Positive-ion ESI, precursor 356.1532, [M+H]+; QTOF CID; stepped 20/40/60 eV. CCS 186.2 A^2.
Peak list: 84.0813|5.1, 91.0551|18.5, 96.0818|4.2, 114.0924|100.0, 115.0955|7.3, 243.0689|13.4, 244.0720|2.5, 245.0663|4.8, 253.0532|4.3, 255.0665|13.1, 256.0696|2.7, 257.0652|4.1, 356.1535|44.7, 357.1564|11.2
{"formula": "C20H22ClN3O", "name": "1-[(1-benzyl-5-chloro-1H-1,3-benzodiazol-2-yl)methyl]piperidin-3-ol", "smiles": "c1ccccc1Cn1c(CN2CCCC(O)C2)nc2cc(Cl)ccc21"}
